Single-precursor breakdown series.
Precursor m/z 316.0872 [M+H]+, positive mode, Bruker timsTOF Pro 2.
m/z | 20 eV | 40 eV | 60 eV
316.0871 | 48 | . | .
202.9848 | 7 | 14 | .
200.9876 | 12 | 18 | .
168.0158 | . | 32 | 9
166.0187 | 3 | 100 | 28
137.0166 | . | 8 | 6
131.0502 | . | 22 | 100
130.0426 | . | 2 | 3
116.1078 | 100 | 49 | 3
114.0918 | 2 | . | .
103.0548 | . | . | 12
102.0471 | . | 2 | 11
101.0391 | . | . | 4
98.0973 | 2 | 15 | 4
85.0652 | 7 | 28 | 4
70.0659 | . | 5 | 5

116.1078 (C6H14NO+) rules the low-energy spectrum, and 131.0502 (C9H7O+) rules the high-energy one.
Write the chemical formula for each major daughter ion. 200.9876 C9H7Cl2O+, 131.0502 C9H7O+, 116.1078 C6H14NO+, 98.0973 C6H12N+, 85.0652 C5H9O+. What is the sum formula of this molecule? C15H19Cl2NO2. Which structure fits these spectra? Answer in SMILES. CN(CC1CCCO1)C1c2cc(Cl)cc(Cl)c2CC1O. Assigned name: 4,6-dichloro-1-{methyl[(oxolan-2-yl)methyl]amino}-2,3-dihydro-1H-inden-2-ol.
